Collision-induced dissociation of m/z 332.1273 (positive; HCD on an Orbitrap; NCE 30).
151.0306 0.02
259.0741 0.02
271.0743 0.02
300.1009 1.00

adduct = [M+H]+
neutral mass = 331.1200
candidate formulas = C16H18ClN5O (+0.1 ppm), C16H17F4NO2 (+1.5 ppm), C12H19FN5O3P (-2.8 ppm); 31 CHNOPSFCl formulas within 5 ppm
formula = C16H18ClN5O
fragments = 300.1009 C15H15ClN5+
smiles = COC(C)(CNc1ncnc2c1cnn2C)c1cccc(Cl)c1
